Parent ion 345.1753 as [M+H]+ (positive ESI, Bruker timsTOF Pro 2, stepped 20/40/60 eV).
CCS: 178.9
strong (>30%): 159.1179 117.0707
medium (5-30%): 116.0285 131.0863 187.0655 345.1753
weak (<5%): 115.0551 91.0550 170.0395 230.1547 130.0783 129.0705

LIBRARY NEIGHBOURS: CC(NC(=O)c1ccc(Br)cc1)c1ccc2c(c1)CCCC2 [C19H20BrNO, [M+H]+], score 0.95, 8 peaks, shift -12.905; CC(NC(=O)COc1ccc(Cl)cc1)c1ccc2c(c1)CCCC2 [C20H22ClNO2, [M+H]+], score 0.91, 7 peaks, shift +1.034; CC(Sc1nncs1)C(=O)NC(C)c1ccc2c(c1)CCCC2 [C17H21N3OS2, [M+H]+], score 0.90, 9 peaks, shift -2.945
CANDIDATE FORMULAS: C19H30Cl2O (+1.9 ppm), C23H21FN2 (-2.5 ppm), C18H24N4OS (+2.7 ppm), C14H26F2O7 (+9.8 ppm); 50 CHNOPSFCl formulas within 10 ppm
FORMULA: C18H24N4OS
PRECURSOR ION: C18H25N4OS+
SMILES: Cc1nnc(SCCC(=O)NC(C)c2ccc3c(c2)CCCC3)[nH]1
NAME: 3-[(5-methyl-4H-1,2,4-triazol-3-yl)sulfanyl]-N-[1-(5,6,7,8-tetrahydronaphthalen-2-yl)ethyl]propanamide
